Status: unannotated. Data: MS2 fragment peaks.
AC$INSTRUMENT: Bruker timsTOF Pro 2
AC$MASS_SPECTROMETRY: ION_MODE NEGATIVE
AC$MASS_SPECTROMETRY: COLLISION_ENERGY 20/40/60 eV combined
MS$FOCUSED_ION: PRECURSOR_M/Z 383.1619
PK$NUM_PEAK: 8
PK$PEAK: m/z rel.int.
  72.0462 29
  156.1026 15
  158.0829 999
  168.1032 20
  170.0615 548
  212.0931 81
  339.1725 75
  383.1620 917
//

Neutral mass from [M-H]-: 383.1619 + 1.0073 = 384.1692 Da.
Candidates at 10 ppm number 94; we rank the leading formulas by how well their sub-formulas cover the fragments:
C14H24N8O3S -0.1 ppm, 100%
C18H25FN2O6 -1.3 ppm, 100%
C21H24N2O5 +1.7 ppm, 100%
Parsimony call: C21H24N2O5 (+1.7 ppm, RDBE 11) beats C14H24N8O3S, which covers the fragments equally but needs more heteroatom kinds.
Fragments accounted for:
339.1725 C20H23N2O3-, loss of carbon dioxide (CO2)
212.0931 C10H14NO4-, loss of C11H9NO
170.0615 C11H8NO-, loss of C10H15NO4
158.0829 C7H12NO3-, loss of C14H11NO2
Assigned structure O=C(O)CN(C(=O)CCNC(=O)c1ccc2ccccc2c1)C1CCOCC1; molecular formula C21H24N2O5.
